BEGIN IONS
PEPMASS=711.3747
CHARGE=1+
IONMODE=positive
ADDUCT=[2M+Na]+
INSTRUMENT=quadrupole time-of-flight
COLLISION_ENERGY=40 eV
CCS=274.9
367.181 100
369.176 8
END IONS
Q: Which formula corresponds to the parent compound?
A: C20H28N2OS
Q: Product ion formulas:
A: 367.181 C20H28N2NaOS+
